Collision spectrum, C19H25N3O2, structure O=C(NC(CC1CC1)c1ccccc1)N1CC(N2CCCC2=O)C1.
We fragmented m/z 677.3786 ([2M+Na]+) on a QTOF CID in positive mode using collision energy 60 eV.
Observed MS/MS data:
- +++ (over 30%): 124.0735, 350.1848 [C19H25N3NaO2+]
- ++ (5 to 30%): 98.0602 [C5H8NO+], 99.0555 [C4H7N2O+], 105.0700 [C8H9+], 167.0802, 184.1133
